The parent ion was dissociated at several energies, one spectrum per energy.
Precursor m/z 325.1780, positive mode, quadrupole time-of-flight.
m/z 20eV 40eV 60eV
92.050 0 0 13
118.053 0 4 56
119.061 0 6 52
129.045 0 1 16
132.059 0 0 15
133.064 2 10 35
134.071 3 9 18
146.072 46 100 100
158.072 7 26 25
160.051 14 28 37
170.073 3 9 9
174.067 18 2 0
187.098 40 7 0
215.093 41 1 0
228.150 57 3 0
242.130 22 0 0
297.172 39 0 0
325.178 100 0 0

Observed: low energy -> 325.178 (C17H21N6O+) base peak; high energy -> 146.072 (C8H8N3+) base peak.
Adduct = [M+H]+
Fragments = 242.130 C14H16N3O+; 228.150 C14H18N3+; 174.067 C9H8N3O+; 160.051 C8H6N3O+; 158.072 C9H8N3+; 146.072 C8H8N3+; 134.071 C7H8N3+; 129.045 C8H5N2+
Formula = C17H20N6O
Name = N-(1-cyclohexyl-1H-1,3-benzodiazol-2-yl)-2-(1H-1,2,3-triazol-1-yl)acetamide
Smiles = O=C(Cn1ccnn1)Nc1nc2ccccc2n1C1CCCCC1
